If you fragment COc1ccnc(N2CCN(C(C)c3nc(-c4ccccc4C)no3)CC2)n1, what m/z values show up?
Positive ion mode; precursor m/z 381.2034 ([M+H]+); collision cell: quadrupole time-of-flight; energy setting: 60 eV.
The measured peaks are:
strong (>30%): 178.098 152.082
medium (5-30%): 109.040 95.061 138.067 96.045 150.103 124.087 163.074
weak (<5%): 135.043 83.060 137.071
